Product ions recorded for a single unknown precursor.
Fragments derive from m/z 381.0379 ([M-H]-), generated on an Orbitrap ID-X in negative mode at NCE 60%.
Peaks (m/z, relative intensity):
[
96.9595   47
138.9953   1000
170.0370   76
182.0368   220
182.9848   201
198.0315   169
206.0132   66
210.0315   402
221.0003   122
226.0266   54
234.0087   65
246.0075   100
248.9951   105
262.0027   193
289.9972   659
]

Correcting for [M-H]-, the parent compound comes out at 381.0379 + 1.0073 = 382.0452 Da.
106 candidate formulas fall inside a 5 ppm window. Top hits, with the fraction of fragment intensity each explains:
C16H15O9P -0.5 ppm, 99%
C12H11F4N4O4P -0.6 ppm, 99%
C17H15ClO8 -1.0 ppm, 99%
C11H10N8O6S +2.0 ppm, 100%
Although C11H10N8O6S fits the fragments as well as C17H15ClO8 does, the formula is C17H15ClO8 (-1.0 ppm, RDBE 10).
Product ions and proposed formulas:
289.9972 C14H7ClO5-, loss of C3H7O3
262.0027 C13H7ClO4-, loss of C4H7O4
246.0075 C13H7ClO3-, loss of C4H7O5
182.9848 C8H4ClO3-, loss of C9H10O5
138.9953 C7H4ClO-, loss of C10H10O7
Interpreted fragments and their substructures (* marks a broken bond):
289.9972 *c1cc(O)cc(*)c1Oc1cc(C)c(Cl)c(O)c1C(=O)O
182.9848 *c1cc(C)c(Cl)c(O)c1C(=O)O
138.9953 *c1cc(C)c(Cl)c(O)c1*
We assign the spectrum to Isodihydromaldoxin, formula C17H15ClO8, SMILES COC(=O)c1cc(O)cc(OC)c1Oc1cc(C)c(Cl)c(O)c1C(=O)O.
What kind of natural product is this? Polyketides > Diphenyl ethers (DPEs) > Fungal DPEs
